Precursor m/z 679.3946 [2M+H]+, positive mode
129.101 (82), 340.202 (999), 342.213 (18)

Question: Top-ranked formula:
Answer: C20H25N3O2
Question: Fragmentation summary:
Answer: 340.202 C20H26N3O2+, 129.101 C6H13N2O+
Question: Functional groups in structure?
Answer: amide; urea; benzene ring; pyrrolidine
Question: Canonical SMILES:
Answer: CC(=O)N1CCC(NC(=O)NC(C)Cc2ccc3ccccc3c2)C1
Question: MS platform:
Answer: Bruker timsTOF Pro 2
Question: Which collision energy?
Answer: 20 eV
Question: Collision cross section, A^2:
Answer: 248.2
